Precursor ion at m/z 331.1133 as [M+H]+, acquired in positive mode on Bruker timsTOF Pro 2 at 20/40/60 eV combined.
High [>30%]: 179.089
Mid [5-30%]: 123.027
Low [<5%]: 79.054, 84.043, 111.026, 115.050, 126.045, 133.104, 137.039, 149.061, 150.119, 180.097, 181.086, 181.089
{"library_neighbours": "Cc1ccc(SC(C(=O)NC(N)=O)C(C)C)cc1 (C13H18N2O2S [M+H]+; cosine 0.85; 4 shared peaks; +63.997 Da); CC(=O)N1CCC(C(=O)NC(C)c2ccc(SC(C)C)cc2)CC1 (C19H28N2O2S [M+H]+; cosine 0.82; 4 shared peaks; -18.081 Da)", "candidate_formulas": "C15H23O4PS (+1.7 ppm), C14H22N2O3S2 (-3.5 ppm), C25H14O (+4.7 ppm), C11H15FN6O5 (-8.4 ppm), C20H14F4 (+8.7 ppm); 77 CHNOPSFCl formulas within 10 ppm", "formula": "C14H22N2O3S2", "fragments": "180.097 C11H16S+, 179.089 C11H15S+, 123.027 C7H7S+", "name": "N-[(5,5-dimethyl-4,5,6,7-tetrahydro-1-benzothiophen-2-yl)methyl]-2-(methylsulfamoyl)acetamide", "smiles": "CNS(=O)(=O)CC(=O)NCc1cc2c(s1)CCC(C)(C)C2"}
